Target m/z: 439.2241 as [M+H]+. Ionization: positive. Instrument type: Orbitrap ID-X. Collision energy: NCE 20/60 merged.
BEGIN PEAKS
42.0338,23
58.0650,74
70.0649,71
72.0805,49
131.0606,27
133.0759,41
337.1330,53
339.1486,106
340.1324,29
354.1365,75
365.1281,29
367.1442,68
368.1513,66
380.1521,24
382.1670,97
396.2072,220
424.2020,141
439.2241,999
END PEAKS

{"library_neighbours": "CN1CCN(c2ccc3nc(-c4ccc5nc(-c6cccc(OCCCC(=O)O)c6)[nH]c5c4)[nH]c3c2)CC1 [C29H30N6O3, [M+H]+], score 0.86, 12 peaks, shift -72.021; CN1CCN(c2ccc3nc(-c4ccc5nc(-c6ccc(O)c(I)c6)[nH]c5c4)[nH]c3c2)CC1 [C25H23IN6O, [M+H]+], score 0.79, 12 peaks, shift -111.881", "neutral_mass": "438.2168", "formula": "C26H26N6O", "fragments": "424.2020 C25H24N6O+; 382.1670 C23H20N5O+; 368.1513 C22H18N5O+; 367.1442 C22H17N5O+; 354.1365 C21H16N5O+; 72.0805 C4H10N+; 70.0649 C4H8N+; 58.0650 C3H8N+", "neutral_losses": "CH3 (a methyl radical) to 424.2020", "rdbe": "17", "smiles": "COc1ccc(-c2nc3ccc(-c4nc5ccc(N6CCN(C)CC6)cc5[nH]4)cc3[nH]2)cc1"}
